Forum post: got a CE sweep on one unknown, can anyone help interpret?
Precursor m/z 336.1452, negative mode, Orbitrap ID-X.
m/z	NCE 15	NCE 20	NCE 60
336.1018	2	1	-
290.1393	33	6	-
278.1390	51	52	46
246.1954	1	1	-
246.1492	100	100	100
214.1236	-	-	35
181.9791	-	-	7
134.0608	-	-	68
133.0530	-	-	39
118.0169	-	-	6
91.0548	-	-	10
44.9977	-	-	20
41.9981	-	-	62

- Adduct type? [M+HCOO]-
- What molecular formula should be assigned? C16H21NO4
- What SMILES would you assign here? COC1CCCCC1NC(=O)c1cccc(CC(=O)O)c1
